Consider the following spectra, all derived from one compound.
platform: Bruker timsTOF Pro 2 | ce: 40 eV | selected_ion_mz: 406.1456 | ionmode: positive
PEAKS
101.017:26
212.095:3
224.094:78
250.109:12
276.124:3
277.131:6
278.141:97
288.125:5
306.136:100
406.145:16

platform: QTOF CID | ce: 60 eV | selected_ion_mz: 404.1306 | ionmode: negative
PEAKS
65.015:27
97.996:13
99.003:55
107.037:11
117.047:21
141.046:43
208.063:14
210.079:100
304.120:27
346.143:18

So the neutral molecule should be 405.1383 from 406.1456 as [M+H]+, 405.1379 from 404.1306 as [M-H]-.
Formula	C20H19N7OS
Fragments	from the [M-H]- precursor, 304.120 C17H14N5O-; 210.079 C11H8N5-; 208.063 C11H6N5-; 99.003 C3H3N2S-; 97.996 C3H2N2S-
Smiles	O=C(Nc1nccs1)C1CCN(c2ncnc3c2cnn3-c2ccccc2)CC1
